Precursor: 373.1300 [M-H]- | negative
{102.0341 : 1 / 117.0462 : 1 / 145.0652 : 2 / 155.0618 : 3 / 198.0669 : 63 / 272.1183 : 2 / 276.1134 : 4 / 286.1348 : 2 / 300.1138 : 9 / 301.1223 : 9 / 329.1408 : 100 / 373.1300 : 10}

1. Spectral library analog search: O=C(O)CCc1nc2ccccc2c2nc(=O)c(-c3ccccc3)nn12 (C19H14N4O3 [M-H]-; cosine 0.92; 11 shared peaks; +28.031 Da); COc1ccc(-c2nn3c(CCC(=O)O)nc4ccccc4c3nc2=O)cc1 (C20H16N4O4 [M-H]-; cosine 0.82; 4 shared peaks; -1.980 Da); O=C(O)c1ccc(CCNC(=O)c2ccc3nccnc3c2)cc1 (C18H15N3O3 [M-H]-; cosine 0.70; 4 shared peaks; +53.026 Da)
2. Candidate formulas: C21H18N4O3 (-1.6 ppm), C16H26F4OS2 (+3.1 ppm), C15H23ClN4O5 (+4.2 ppm), C12H14F4N10 (+9.0 ppm); 108 CHNOPSFCl formulas within 10 ppm
3. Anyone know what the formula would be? C21H18N4O3
4. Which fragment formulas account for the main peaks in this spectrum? 329.1408 C20H17N4O-, 300.1138 C19H14N3O-
5. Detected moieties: carboxylic acid; benzene ring; pyrimidine
6. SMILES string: CCc1ccc(-c2nn3c(CCC(=O)O)nc4ccccc4c3nc2=O)cc1
7. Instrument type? Bruker timsTOF Pro 2
8. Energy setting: 20/40/60 eV combined
9. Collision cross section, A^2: 194.5
